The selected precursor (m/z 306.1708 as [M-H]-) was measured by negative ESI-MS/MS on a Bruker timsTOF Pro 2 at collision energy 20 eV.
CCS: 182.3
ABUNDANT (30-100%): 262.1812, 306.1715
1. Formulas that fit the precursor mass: C17H25NO4 (-0.9 ppm), C18H26FNS (+3.5 ppm), C10H22FN7O3 (+4.1 ppm), C10H22F5N5 (-4.8 ppm), C13H29N3OS2 (+9.3 ppm); 15 CHNOPSFCl formulas within 10 ppm
2. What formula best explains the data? C17H25NO4
3. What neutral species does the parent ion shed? CO2 (carbon dioxide) to 262.1812
4. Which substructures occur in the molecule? carboxylic acid; amide; piperidine; furan
5. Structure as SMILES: c1(CC2CCN(C(=O)C(C)C(C)C)CC2)occc1C(=O)O
